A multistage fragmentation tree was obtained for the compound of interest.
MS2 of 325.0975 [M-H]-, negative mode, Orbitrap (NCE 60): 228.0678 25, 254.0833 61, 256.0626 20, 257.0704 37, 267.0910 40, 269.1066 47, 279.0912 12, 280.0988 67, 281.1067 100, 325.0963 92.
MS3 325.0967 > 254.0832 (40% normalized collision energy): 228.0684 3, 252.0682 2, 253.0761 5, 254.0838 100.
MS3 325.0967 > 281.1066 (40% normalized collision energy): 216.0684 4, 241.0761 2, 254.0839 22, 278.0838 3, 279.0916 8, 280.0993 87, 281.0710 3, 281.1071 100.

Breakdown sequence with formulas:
C21H13N2O2- -(CO2)-> C20H13N2-
- Elemental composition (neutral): C21H14N2O2
- Compound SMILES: N#Cc1c[nH]c2ccc(-c3ccc(-c4c(O)cccc4O)cc3)cc12
